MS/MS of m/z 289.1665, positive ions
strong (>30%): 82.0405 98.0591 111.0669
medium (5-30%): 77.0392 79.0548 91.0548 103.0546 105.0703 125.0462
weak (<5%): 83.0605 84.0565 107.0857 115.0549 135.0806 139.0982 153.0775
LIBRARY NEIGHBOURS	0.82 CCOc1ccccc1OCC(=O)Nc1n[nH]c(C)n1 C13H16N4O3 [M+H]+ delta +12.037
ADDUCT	[M+H]+
CANDIDATE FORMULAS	C12H21FN4O3 (-1.9 ppm), C15H20N4O2 (+2.1 ppm), C15H28OS2 (+3.7 ppm), C10H21ClN8 (+5.0 ppm); 15 CHNOPSFCl formulas within 10 ppm
FORMULA	C15H20N4O2
FRAGMENTS	125.0462 C4H5N4O+; 111.0669 C4H7N4+; 105.0703 C8H9+; 103.0546 C8H7+; 91.0548 C7H7+; 82.0405 C3H4N3+; 79.0548 C6H7+; 77.0392 C6H5+
RDBE	8
SMILES	CCn1nc(C)nc1NC(=O)COc1ccc(C)c(C)c1
INSTRUMENT	Bruker timsTOF Pro 2
COLLISION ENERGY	60 eV
CCS	171.8
